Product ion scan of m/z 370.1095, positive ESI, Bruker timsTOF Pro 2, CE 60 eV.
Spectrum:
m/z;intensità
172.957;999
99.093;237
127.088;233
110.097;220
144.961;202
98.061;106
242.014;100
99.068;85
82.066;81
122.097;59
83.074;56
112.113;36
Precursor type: [M+H]+
Composition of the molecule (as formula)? C17H21Cl2N3O2
Structure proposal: CN1CCC(N2CCC(NC(=O)c3cc(Cl)cc(Cl)c3)CC2)C1=O
